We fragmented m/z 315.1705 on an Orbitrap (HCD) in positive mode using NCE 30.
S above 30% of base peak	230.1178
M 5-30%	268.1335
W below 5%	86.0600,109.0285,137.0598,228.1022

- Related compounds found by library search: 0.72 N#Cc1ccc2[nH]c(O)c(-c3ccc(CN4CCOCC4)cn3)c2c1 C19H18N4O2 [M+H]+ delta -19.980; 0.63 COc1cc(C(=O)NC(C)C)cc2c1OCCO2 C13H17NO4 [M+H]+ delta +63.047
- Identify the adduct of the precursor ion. [M+H]+
- Neutral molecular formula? C18H22N2O3
- Can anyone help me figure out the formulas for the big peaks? 268.1335 C17H18NO2+; 230.1178 C14H16NO2+; 109.0285 C6H5O2+
- Please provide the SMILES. c1cc(NC(=O)C(C)CN)ccc1Oc1ccc(OCC)cc1
